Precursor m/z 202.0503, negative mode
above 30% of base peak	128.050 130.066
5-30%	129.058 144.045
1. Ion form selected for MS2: [M-H]-
2. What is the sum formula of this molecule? C11H9NO3
3. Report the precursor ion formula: C11H8NO3-
4. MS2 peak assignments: 130.066 C9H8N-, 129.058 C9H7N-, 128.050 C9H6N-
5. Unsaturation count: 8
6. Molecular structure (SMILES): COc1cnc2ccccc2c1C(=O)O
7. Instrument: Orbitrap ID-X
8. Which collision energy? NCE 60%
